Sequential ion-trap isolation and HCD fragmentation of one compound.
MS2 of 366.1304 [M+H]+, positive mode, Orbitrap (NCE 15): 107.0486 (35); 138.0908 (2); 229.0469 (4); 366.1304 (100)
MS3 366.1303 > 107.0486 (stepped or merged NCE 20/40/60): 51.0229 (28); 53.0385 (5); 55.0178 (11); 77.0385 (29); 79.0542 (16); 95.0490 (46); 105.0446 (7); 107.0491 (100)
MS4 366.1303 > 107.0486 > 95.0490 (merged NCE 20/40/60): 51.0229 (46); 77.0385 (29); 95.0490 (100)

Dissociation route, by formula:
C19H19F3NO3+ -(C12H12F3NO2)-> C7H7O+ -(C)-> C6H7O+
Q: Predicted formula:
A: C19H18F3NO3
Q: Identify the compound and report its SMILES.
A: C1(c2ccccc2OC(F)(F)F)CC1C(=O)N(C)Cc1cccc(O)c1
